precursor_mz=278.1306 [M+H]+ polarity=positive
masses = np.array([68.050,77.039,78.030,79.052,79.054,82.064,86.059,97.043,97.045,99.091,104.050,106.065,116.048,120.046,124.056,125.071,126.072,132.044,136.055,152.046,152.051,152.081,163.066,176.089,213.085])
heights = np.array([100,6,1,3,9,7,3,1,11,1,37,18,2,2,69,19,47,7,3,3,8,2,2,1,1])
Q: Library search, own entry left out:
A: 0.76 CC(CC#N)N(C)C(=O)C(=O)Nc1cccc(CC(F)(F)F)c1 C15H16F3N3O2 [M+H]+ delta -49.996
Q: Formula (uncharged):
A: C14H16FN3O2
Q: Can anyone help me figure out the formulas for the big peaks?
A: 152.051 C8H7FNO+; 126.072 C7H9FN+; 125.071 C6H9N2O+; 124.056 C7H7FN+; 106.065 C7H8N+; 97.045 C6H6F+; 82.064 C5H8N+; 68.050 C4H6N+
Q: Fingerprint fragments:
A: 77.039 = phenyl
Q: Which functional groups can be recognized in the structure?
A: amide, nitrile, benzene ring, aryl fluoride
Q: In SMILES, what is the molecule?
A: Cc1cccc(NC(=O)C(=O)N(C)C(C)CC#N)c1F
Q: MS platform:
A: Bruker timsTOF Pro 2
Q: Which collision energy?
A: 40 eV
Q: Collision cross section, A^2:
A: 161.0
